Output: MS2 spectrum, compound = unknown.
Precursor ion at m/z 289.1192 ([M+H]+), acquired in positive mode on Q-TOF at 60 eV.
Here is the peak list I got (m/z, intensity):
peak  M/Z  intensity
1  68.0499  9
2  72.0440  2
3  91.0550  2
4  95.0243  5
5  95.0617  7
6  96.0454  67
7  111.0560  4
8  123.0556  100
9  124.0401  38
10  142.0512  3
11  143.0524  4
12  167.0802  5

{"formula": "C15H16N2O4", "smiles": "C1c2ccc(O)cc2OCCN1C(=O)c1coc(CC)n1", "name": "4-(2-ethyl-1,3-oxazole-4-carbonyl)-2,3,4,5-tetrahydro-1,4-benzoxazepin-8-ol"}
